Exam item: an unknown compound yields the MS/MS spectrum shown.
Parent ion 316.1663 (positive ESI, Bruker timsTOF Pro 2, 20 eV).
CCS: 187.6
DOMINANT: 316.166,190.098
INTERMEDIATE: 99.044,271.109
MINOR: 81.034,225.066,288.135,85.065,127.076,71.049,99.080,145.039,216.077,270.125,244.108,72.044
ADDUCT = [M+H]+
FORMULA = C17H21N3O3
GROUPS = amide, benzene ring
SMILES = CCOC1CC(c2nc(-c3cccc(C(=O)N(C)C)c3)no2)C1
